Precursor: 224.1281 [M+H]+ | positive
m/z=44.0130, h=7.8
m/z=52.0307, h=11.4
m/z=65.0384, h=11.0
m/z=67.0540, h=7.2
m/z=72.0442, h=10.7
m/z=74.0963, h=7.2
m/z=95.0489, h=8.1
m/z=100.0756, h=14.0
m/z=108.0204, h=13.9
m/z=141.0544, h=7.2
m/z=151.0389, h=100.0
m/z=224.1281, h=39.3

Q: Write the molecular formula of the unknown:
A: C12H17NO3
Q: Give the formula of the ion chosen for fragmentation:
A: C12H18NO3+
Q: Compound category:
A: Phenols / Methoxyphenols
Q: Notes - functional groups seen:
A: amide, phenol, methoxy, benzene ring
Q: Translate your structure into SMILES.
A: CCN(CC)C(=O)c1ccc(O)c(OC)c1
Q: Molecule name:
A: Ethamivan
Q: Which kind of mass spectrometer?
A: Orbitrap ID-X, MSn scans merged into one pseudo-MS2
Q: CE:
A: NCE 20/30/40/60 merged
